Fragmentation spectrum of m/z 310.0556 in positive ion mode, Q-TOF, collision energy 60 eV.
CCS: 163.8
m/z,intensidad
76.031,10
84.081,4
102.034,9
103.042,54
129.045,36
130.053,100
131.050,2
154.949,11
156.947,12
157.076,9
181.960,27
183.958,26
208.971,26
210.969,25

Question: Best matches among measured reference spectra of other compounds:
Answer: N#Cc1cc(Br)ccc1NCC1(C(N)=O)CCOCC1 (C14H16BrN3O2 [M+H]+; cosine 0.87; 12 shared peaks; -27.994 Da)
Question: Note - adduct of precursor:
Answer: [M+H]+
Question: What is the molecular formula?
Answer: C13H16BrN3O
Question: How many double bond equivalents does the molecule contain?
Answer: 7
Question: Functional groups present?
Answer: amide, aniline nitrogen, nitrile, benzene ring, aryl bromide
Question: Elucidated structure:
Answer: CNC(=O)C(C)(C)CNc1ccc(Br)cc1C#N
